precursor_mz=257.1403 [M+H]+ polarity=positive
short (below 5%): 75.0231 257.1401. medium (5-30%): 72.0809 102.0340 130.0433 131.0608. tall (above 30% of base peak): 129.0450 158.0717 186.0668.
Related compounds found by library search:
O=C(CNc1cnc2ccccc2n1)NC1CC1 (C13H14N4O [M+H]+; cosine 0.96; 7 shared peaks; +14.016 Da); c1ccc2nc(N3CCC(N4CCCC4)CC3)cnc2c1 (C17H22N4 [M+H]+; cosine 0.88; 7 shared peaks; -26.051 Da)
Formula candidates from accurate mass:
C11H17FN4O2 (-2.1 ppm), C14H16N4O (+2.4 ppm), C10H21FO6 (+3.2 ppm), C12H21N2O2P (-4.1 ppm), C14H24S2 (+4.2 ppm); 14 CHNOPSFCl formulas within 10 ppm
What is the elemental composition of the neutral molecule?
C14H16N4O
Annotate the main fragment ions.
186.0668 C10H8N3O+; 158.0717 C9H8N3+; 129.0450 C8H5N2+
What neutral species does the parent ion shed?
C4H9N (pyrrolidine) to 186.0668
Substructure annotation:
amide, benzene ring, pyrrolidine
Translate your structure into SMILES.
O=C(CNc1cnc2ccccc2n1)N1CCCC1
Putative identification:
1-(pyrrolidin-1-yl)-2-[(quinoxalin-2-yl)amino]ethan-1-one
Which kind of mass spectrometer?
Bruker timsTOF Pro 2
Collision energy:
20/40/60 eV combined
CCS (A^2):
159.4
